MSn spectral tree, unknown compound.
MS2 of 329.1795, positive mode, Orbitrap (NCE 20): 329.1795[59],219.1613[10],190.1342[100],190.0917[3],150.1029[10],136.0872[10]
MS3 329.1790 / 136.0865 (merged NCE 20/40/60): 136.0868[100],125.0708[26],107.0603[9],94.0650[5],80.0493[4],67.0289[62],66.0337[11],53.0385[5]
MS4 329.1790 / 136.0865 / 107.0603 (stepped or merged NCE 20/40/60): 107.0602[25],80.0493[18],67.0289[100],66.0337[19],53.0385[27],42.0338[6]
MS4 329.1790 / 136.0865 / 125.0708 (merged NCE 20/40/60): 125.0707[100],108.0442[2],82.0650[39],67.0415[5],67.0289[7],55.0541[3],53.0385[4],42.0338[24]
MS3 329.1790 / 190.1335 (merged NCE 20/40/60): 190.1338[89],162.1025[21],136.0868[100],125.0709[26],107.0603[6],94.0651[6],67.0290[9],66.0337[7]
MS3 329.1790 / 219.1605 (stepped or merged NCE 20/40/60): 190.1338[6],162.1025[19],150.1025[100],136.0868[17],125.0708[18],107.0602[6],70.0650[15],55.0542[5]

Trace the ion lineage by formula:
C18H25N4S+, minus C11H15NS gives C7H10N3+, minus CH3N gives C6H7N2+
C18H25N4S+, minus C7H9NS gives C11H16N3+
C18H25N4S+, minus C6H6S gives C12H19N4+
ADDUCT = [M+H]+
FORMULA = C18H24N4S
SMILES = c12ccsc1CCN(C1CCN(c3nc(C)cc(C)n3)CC1)C2
